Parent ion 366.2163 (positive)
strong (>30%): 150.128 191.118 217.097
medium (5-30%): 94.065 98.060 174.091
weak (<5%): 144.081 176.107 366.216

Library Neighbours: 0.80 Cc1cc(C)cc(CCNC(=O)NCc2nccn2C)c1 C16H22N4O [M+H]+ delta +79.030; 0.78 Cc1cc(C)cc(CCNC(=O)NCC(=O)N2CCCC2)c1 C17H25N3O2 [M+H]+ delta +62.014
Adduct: [M+H]+
Formula: C22H27N3O2
Precursor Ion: C22H28N3O2+
Smiles: CC(C)(C)c1ccc(NC(=O)NCC2CC(=O)N(c3ccccc3)C2)cc1
Instrument: Orbitrap ID-X
Collision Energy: NCE 30%
